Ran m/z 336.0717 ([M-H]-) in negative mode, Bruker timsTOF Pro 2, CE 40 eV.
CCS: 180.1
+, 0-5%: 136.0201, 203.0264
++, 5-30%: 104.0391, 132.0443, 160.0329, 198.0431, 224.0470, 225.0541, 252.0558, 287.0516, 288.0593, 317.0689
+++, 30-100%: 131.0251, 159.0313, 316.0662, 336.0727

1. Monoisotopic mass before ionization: 337.0787
2. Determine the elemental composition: C14H10F3N5O2
3. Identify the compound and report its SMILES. O=C(Nc1ccc2[nH]nnc2c1)c1cccc(OCC(F)(F)F)n1
